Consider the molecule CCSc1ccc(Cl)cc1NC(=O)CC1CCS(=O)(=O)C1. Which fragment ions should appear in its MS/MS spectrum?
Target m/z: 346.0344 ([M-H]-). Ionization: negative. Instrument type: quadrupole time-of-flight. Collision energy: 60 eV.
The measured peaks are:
High, above 30% of base peak: 147.9860 [C7H2NOS-],156.9755,157.9830 [C6H5ClNS-],183.9627 [C7H3ClNOS-]
Low, below 5%: 63.9616 [O2S-],64.9701 [HO2S-],119.9907 [C6H2NS-]
CCS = 179.0
